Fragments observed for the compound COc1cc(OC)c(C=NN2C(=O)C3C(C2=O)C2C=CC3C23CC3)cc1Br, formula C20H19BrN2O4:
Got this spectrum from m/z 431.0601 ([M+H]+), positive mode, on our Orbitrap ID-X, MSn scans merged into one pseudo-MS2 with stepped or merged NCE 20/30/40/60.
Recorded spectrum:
53.0022:2[C3HO+] 108.0567:6[C7H8O+] 120.0440:5[C7H6NO+] 121.0281:2 123.0185:7[C5H3N2O2+] 136.0515:4[C8H8O2+] 138.0671:2[C8H10O2+] 148.0389:5[C8H6NO2+] 149.0593:4[C9H9O2+] 163.0624:6[C9H9NO2+] 186.9750:6[C7H8BrO+] 212.9654:2[C7H6BrN2O+] 214.9701:19[C8H8BrO2+] 226.9575:17[C8H6BrNO2+] 241.9810:7[C9H9BrNO2+] 338.9971:100[C13H12BrN2O4+] 431.0601:4[C20H20BrN2O4+]
